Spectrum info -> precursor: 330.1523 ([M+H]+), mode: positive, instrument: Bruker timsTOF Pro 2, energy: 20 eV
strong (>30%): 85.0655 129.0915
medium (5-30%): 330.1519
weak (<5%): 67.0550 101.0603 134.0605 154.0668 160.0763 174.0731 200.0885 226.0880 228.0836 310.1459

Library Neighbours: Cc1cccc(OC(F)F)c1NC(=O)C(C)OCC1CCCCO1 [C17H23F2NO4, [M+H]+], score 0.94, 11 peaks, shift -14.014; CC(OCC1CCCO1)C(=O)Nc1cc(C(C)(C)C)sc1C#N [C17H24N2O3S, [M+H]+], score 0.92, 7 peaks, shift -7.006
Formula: C16H21F2NO4
Precursor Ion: C16H22F2NO4+
Rdbe: 6
Name: N-[2-(difluoromethoxy)-6-methylphenyl]-2-[(oxolan-2-yl)methoxy]propanamide
Smiles: Cc1cccc(OC(F)F)c1NC(=O)C(C)OCC1CCCO1
